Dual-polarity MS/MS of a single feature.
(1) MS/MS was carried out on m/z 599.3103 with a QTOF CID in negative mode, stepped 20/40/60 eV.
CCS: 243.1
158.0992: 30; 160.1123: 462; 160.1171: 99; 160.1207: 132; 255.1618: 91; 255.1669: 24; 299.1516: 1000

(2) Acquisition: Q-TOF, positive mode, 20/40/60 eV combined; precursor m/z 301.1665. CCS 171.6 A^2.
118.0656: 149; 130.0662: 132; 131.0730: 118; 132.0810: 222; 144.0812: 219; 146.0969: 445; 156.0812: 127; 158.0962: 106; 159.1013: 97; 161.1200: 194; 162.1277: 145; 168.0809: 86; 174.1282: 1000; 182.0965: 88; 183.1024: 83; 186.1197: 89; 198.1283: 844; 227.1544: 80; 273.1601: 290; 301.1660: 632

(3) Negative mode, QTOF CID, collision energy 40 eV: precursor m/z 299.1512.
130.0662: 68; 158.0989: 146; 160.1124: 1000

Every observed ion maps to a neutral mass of 300.1588 from 599.3103 as [2M-H]-, 300.1592 from 301.1665 as [M+H]+, 300.1585 from 299.1512 as [M-H]-.
Question: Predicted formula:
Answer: C16H20N4O2
Question: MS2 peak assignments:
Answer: from the [M-H]- precursor, 160.1124 C11H14N-, 158.0989 C11H12N-, 130.0662 C9H8N-
Question: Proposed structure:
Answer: c1cccc2c1C(C)CCCN2Cc1cn(CC(=O)O)nn1
